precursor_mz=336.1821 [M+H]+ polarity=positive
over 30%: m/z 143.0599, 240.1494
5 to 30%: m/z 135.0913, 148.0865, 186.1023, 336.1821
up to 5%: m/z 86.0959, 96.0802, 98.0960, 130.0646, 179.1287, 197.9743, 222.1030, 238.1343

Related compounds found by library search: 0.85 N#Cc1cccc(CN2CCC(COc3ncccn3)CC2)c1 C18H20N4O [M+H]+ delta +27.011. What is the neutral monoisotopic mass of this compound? 335.1746. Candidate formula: C19H21N5O. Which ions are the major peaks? 240.1494 C15H18N3+; 186.1023 C11H12N3+; 148.0865 C8H10N3+; 143.0599 C9H7N2+; 135.0913 C8H11N2+; 96.0802 C6H10N+. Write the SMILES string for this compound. c1cnc(OCC2CCCN(Cc3ccc4nccnc4c3)C2)cn1. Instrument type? Orbitrap ID-X. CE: 30% (normalized).
